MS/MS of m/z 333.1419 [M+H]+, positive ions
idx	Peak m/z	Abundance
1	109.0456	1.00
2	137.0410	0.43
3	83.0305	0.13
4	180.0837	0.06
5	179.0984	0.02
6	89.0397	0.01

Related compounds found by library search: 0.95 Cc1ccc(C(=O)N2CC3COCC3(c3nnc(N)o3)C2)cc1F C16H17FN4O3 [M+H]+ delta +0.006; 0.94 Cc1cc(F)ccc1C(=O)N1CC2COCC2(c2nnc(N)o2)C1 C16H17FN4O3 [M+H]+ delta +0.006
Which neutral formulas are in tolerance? C13H21F5N2S (+0.2 ppm), C10H25N2O8P (-0.7 ppm), C18H18F2N2O2 (+3.0 ppm), C8H16F4N8O2 (+4.2 ppm), C15H22F2N2O2S (-7.2 ppm); 61 CHNOPSFCl formulas within 10 ppm
Which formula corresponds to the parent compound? C18H18F2N2O2
Precursor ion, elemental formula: C18H19F2N2O2+
Predicted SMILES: Cc1cc(F)cc(C(=O)NCCNC(=O)Cc2ccc(F)cc2)c1
Which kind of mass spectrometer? Bruker timsTOF Pro 2
Collision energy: 60 eV
CCS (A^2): 184.7
